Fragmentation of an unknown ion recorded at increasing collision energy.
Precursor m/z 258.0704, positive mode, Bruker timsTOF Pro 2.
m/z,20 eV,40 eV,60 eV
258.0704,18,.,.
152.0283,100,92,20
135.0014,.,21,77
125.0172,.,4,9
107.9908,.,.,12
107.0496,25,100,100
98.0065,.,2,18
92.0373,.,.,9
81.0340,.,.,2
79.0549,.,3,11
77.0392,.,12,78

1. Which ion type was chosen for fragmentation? [M+H]+
2. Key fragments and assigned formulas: 135.0014 C6H3N2S+, 107.0496 C7H7O+, 79.0549 C6H7+, 77.0392 C6H5+
3. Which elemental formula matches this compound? C13H11N3OS
4. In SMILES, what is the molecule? c1(Oc2ccc(CN)cc2)ncnc2ccsc12
5. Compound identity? 1-(4-{thieno[3,2-d]pyrimidin-4-yloxy}phenyl)methanamine
